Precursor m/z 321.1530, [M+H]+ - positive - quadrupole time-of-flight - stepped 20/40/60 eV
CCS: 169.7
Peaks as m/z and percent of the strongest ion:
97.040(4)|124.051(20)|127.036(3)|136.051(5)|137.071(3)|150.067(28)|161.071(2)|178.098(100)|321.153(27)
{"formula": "C16H18F2N4O", "smiles": "O=c1[nH]ccnc1N1CCCC(NCc2cc(F)ccc2F)C1"}
